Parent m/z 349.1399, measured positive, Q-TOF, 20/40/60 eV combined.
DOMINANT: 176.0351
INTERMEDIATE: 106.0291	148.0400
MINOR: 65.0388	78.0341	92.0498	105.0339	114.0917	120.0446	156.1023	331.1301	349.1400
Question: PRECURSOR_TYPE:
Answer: [M+H]+
Question: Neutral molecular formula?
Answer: C17H20N2O6
Question: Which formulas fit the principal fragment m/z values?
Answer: 176.0351 C9H6NO3+; 148.0400 C8H6NO2+; 120.0446 C7H6NO+; 114.0917 C6H12NO+; 106.0291 C6H4NO+; 92.0498 C6H6N+
Question: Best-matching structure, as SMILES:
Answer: O=C(O)CCN(C(=O)c1ccc2c(c1)OCC(=O)N2)C1CCOCC1
